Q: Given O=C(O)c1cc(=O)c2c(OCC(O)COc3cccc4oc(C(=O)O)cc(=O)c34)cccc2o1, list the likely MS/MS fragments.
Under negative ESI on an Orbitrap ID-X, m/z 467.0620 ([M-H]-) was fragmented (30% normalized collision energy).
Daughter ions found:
strong (>30%): 187.0392 305.0446 379.0816 161.0237 322.0474 109.0290
medium (5-30%): 135.0082 185.0236
